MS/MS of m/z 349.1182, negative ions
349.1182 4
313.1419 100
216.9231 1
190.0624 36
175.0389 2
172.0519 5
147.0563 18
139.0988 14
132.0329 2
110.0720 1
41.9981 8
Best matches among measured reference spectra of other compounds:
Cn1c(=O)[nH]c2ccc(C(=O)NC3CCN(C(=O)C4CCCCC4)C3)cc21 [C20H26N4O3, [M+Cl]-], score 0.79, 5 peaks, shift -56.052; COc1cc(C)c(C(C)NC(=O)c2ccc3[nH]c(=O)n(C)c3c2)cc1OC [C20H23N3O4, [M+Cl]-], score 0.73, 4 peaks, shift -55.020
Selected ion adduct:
[M+Cl]-
From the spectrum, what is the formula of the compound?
C15H18N6O2
Assign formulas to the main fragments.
313.1419 C15H17N6O2-, 190.0624 C9H8N3O2-, 172.0519 C9H6N3O-, 147.0563 C8H7N2O-, 139.0988 C6H11N4-, 41.9981 CNO-
Any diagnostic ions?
41.9981 = cyanate
Which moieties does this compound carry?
amide; benzene ring; imidazole
What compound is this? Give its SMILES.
CC(C)c1n[nH]c(CNC(=O)c2ccc3[nH]c(=O)n(C)c3c2)n1
MS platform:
Orbitrap ID-X
Collision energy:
NCE 15/20/60 merged
